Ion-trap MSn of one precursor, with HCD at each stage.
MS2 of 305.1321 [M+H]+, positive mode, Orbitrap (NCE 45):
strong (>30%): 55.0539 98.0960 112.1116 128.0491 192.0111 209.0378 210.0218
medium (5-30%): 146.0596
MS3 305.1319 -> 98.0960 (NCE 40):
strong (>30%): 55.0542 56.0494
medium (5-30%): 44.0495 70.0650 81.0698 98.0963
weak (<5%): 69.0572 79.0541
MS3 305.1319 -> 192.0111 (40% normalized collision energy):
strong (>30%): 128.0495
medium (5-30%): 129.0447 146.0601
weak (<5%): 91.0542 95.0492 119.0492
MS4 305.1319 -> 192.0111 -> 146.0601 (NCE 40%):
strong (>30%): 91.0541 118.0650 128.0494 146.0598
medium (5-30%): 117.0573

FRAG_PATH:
C16H21N2O2S+ -(C10H9NO2S)-> C6H12N+
C16H21N2O2S+ -(C7H15N)-> C9H6NO2S+
Suggest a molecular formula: C16H20N2O2S
Predicted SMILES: C1CCC(C)N(S(=O)(=O)c2cccc3cccnc23)C1C
Structure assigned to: 8-[(2,6-dimethyl-1-piperidinyl)sulfonyl]quinoline
